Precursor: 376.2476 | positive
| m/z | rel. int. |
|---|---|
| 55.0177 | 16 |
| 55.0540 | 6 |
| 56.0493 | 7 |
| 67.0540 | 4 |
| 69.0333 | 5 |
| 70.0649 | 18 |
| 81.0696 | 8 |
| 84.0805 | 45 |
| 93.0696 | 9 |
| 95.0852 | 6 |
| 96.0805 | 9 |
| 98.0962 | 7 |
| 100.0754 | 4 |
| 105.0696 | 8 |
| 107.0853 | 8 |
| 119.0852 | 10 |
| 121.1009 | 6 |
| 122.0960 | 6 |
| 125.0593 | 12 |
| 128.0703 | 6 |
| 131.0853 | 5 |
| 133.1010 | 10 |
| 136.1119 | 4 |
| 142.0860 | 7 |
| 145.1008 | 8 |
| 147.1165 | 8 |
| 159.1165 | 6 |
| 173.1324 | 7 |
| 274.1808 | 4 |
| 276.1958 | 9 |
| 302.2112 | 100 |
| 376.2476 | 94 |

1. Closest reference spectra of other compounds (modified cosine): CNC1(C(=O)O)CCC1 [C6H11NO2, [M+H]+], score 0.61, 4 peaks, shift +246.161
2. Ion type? [M+H]+
3. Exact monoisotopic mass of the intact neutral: 375.2410
4. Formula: C22H33NO4
5. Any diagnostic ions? 70.0649 = pyrrolinium (proline/pyrrolidine immonium)
6. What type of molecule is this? Alkaloids and derivatives > Stemona alkaloids
7. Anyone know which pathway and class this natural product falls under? Alkaloids > Ornithine alkaloids
8. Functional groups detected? lactone; tertiary amine; pyrrolidine
9. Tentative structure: C1CCCC2C(CC)C3OC(=O)C(C)C3C3CC(C4CC(C)C(=O)O4)N1C23
10. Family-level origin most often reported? Stemonaceae
11. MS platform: Orbitrap ID-X
12. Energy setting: 60% (normalized)
